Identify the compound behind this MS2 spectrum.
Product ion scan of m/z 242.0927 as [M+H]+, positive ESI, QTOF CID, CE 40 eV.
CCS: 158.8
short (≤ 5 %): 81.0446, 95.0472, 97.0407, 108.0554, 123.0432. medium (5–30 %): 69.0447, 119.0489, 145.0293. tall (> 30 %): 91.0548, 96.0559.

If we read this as [M+H]+, the neutral should be 242.0927 - 1.0073 = 241.0854 Da.
Got 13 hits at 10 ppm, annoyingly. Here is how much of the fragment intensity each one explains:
C13H11N3O2 +1.2 ppm, 100%
C10H12FN3O3 -3.5 ppm, 100%
C8H12ClN7 +4.8 ppm, 100%
Coverage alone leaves C13H11N3O2 and C8H12ClN7 tied. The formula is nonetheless C13H11N3O2 (+1.2 ppm, RDBE 10).
The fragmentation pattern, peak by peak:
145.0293 C9H5O2+, loss of C4H7N3
119.0489 C8H7O+, loss of C5H5N3O
96.0559 C4H6N3+, loss of C9H6O2
95.0472 C6H7O+, loss of C7H5N3O
91.0548 C7H7+, loss of C6H5N3O2; benzyl/tropylium
Which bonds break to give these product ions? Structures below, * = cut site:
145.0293 *C(=O)C1COc2ccccc21
119.0489 *C1COc2ccccc21
96.0559 *Nc1cnccn1
95.0472 *Oc1ccccc1*
The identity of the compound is O=C(Nc1cnccn1)C1COc2ccccc21, formula C13H11N3O2.
